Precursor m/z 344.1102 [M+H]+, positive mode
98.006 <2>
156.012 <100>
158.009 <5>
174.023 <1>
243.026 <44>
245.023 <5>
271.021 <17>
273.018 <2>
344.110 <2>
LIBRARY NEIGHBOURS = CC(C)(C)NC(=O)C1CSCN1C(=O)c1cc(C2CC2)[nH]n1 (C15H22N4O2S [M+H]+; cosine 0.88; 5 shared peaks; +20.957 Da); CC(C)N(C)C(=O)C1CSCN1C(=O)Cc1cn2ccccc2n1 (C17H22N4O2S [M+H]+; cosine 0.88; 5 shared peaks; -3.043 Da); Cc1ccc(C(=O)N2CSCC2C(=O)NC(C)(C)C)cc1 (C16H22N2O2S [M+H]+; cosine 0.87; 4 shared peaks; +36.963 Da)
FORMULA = C14H21N3O3S2
FRAGMENTS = 271.021 C10H11N2O3S2+; 243.026 C9H11N2O2S2+; 156.012 C6H6NO2S+
NAME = N-tert-butyl-3-[2-(methoxymethyl)-1,3-thiazole-4-carbonyl]-1,3-thiazolidine-4-carboxamide
SMILES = COCc1nc(C(=O)N2CSCC2C(=O)NC(C)(C)C)cs1
INSTRUMENT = Bruker timsTOF Pro 2
COLLISION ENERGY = 20/40/60 eV combined
CCS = 178.4
